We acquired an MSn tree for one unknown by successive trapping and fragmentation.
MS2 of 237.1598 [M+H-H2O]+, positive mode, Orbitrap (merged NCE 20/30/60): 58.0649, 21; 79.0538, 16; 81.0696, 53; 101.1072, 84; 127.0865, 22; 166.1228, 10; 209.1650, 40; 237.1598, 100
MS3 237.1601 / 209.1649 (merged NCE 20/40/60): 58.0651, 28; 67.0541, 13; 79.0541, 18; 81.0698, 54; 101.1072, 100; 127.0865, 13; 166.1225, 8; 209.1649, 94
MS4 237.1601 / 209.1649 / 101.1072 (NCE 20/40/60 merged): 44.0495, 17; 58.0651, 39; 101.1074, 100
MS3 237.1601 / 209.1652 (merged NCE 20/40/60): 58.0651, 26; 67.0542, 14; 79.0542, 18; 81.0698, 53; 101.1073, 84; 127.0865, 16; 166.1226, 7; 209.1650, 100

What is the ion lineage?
C13H21N2O2+, minus CO gives C12H21N2O+, minus C7H8O gives C5H13N2+
{"formula": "C13H22N2O3", "smiles": "CN1CCN(C(=O)CC2(C(=O)O)CCCC2)CC1"}
